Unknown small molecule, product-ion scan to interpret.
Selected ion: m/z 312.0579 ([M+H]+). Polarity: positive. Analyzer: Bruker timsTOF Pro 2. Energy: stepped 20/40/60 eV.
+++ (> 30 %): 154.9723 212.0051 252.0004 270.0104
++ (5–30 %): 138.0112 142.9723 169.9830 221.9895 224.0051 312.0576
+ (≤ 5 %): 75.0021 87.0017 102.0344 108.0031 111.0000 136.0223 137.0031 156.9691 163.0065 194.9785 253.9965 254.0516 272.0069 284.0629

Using [M+H]+, the arithmetic 312.0579 - 1.0073 gives 311.0506 Da for M.
Formula: C13H14ClN3O2S, +3.5 ppm, RDBE 8 (one of 71 candidates at 10 ppm).
Fragments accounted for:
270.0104 C10H9ClN3O2S+, loss of propene (C3H6)
252.0004 C10H7ClN3OS+, loss of C3H8O
224.0051 C9H7ClN3S+, loss of C4H8O2
221.9895 C9H5ClN3S+, loss of C4H10O2
212.0051 C8H7ClN3S+, loss of C5H8O2
What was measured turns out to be CC(C)OCC(=O)Nc1nsc(-c2ccccc2Cl)n1, i.e. C13H14ClN3O2S.
